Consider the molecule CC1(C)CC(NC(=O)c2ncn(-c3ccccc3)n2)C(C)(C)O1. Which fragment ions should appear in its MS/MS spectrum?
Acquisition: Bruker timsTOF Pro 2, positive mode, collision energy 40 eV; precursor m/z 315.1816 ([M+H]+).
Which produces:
81.0706:22 109.1018:98 171.0671:47 172.0513:999 189.0779:70 190.0616:43
CCS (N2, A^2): 180.8
